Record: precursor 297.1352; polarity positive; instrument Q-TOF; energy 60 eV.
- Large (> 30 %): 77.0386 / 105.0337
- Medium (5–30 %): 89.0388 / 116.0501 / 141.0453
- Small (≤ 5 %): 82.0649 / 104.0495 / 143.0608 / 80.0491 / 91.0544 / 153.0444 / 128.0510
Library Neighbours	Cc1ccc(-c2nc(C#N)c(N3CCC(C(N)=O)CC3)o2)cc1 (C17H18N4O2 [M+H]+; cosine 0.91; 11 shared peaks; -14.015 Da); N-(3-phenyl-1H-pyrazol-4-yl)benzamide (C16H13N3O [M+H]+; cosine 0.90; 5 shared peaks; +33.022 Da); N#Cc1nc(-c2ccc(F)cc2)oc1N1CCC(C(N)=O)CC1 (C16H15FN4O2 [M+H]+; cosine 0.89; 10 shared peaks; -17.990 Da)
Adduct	[M+H]+
Neutral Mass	296.1273
Formula	C16H16N4O2
Fragments	141.0453 C9H5N2+, 116.0501 C8H6N+, 77.0386 C6H5+
Smiles	c1cccc(-c2nc(C#N)c(N3CCC(C(N)=O)CC3)o2)c1
Name	1-(4-cyano-2-phenyl-1,3-oxazol-5-yl)piperidine-4-carboxamide
